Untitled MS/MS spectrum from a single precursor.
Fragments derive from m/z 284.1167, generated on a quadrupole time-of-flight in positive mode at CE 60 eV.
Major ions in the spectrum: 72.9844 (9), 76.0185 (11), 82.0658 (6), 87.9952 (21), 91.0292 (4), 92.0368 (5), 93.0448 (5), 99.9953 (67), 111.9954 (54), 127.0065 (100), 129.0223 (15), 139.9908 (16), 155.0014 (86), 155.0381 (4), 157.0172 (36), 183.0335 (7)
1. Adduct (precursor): [M+H]+
2. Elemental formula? C13H18ClN3O2
3. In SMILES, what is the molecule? CCNc1ncc(C(=O)N2CCCC(O)C2)cc1Cl
4. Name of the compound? 1-[5-chloro-6-(ethylamino)pyridine-3-carbonyl]piperidin-3-ol
